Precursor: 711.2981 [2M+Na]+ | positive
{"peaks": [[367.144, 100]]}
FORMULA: C19H21FN2O3
RDBE: 10
INSTRUMENT: Bruker timsTOF Pro 2
COLLISION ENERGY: 20 eV
CCS: 264.8
